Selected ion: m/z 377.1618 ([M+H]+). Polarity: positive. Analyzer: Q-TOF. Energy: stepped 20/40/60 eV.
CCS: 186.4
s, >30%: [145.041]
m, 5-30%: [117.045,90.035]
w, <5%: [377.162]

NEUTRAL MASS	376.1535
CANDIDATE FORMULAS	C21H20N4O3 (+2.6 ppm), C21H23ClF2N2 (+7.3 ppm), C14H31ClFN2O2PS (+7.7 ppm), C13H27ClF2N4O2S (+9.0 ppm); 102 CHNOPSFCl formulas within 10 ppm
FORMULA	C21H20N4O3
PRECURSOR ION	C21H21N4O3+
FRAGMENTS	145.041 C8H5N2O+, 117.045 C7H5N2+, 90.035 C6H4N+
SMILES	O=C1COCC(CC2CN(C(=O)c3ccc4[nH]ncc4c3)c3ccccc32)N1
